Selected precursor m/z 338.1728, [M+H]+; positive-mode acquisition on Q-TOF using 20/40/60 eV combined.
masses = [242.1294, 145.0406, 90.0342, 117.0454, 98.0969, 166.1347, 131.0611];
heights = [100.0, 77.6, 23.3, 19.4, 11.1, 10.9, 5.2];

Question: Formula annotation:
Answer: C17H19N7O
Question: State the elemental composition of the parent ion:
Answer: C17H20N7O+
Question: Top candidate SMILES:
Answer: O=C(c1ccc(-n2cnnn2)cc1)N1CCCCC1Cn1cccn1
